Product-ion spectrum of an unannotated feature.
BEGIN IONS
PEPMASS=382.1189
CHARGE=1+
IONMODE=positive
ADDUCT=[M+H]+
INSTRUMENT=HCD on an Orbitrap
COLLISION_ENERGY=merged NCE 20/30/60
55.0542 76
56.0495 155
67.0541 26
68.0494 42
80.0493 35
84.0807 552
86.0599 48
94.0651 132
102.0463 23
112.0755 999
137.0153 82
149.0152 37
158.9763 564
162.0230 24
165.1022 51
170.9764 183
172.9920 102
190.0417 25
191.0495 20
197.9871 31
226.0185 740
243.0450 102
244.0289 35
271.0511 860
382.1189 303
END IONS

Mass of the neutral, [M+H]+ basis: 382.1189 - 1.0073 = 381.1116 Da
Candidate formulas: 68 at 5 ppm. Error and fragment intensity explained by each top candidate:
C8H16F5N9OS -0.6 ppm, 94%
C16H21ClN5O2P -1.4 ppm, 100%
C17H21Cl2N5O -1.8 ppm, 100%
C11H18F2N7O4P -2.5 ppm, 100%
Result: C17H21Cl2N5O (-1.8 ppm, RDBE 9). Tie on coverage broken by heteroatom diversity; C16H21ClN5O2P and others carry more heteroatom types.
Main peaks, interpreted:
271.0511 C11H13Cl2N4+, loss of C6H9NO
170.9764 C8H5Cl2+, loss of C9H17N5O
158.9763 C7H5Cl2+, loss of C10H17N5O
112.0755 C6H10NO+, loss of C11H12Cl2N4
94.0651 C6H8N+, loss of C11H14Cl2N4O
84.0807 C5H10N+, loss of C12H12Cl2N4O; tetrahydropyridinium (piperidine type)
56.0495 C3H6N+, loss of C14H16Cl2N4O
Formula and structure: C17H21Cl2N5O; O=C(NCc1cn(CCc2cc(Cl)ccc2Cl)nn1)C1CCNCC1
